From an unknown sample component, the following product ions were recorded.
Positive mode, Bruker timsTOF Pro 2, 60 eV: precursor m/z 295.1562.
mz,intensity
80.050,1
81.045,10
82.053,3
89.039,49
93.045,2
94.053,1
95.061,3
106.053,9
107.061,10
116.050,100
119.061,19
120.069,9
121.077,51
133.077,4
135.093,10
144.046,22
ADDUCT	[M+H]+
NEUTRAL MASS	294.1481
PRECURSOR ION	C17H19N4O+
FORMULA	C17H18N4O
SMILES	Cc1cc(C#N)ccc1C(=O)NCC1CCn2ccnc2C1
